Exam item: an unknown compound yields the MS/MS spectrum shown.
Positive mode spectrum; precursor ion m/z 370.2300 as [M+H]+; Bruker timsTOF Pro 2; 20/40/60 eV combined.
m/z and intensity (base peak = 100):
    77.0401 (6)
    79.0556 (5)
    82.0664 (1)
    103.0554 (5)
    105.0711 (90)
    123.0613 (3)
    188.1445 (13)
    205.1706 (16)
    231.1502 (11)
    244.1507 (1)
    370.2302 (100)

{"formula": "C22H28FN3O", "groups": "tertiary amine; urea; benzene ring; piperidine; aryl fluoride", "smiles": "Cc1cc(CNC(=O)NC2CCN(Cc3ccccc3C)CC2)ccc1F"}
